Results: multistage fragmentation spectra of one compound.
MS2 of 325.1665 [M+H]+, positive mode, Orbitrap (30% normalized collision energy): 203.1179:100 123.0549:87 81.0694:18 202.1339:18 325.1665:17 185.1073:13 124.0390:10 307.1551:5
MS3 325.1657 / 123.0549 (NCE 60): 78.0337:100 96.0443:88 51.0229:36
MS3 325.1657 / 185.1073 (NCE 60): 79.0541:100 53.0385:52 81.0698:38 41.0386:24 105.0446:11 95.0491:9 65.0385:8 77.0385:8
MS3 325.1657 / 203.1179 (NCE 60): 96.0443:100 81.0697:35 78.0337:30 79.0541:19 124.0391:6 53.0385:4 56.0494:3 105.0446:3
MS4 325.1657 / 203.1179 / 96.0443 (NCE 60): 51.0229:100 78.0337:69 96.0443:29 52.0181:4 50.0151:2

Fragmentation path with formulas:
C18H21N4O2+, minus C12H14N2O gives C6H7N2O+
C18H21N4O2+, minus C6H8N2O2 gives C12H13N2+
C18H21N4O2+, minus C6H6N2O gives C12H15N2O+, minus C7H9N gives C5H6NO+
1. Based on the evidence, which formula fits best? C18H20N4O2
2. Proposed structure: O=C(NC1CCCCC1NC(=O)c1ccccn1)c1ccccn1
